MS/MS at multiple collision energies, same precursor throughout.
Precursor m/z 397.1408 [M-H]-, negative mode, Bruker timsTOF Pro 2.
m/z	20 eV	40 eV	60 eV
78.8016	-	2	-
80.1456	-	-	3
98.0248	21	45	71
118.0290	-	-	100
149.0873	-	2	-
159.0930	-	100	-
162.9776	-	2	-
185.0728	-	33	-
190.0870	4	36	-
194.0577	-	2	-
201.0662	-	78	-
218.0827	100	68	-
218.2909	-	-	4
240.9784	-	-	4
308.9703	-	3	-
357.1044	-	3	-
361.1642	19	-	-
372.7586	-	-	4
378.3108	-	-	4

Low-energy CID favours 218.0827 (C12H12NO3-), whereas high-energy CID favours 118.0290 (C7H4NO-).
Fragment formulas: 218.0827 C12H12NO3-, 201.0662 C11H9N2O2-, 190.0870 C11H12NO2-, 185.0728 C11H9N2O-, 159.0930 C10H11N2-, 118.0290 C7H4NO-, 98.0248 C4H4NO2-. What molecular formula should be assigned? C21H22N2O6. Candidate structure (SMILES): O=C1CC(C(=O)NCc2ccc(OC)c(C(=O)O)c2)CN1c1ccccc1OC. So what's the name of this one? 2-methoxy-5-({[1-(2-methoxyphenyl)-5-oxopyrrolidin-3-yl]formamido}methyl)benzoic acid.
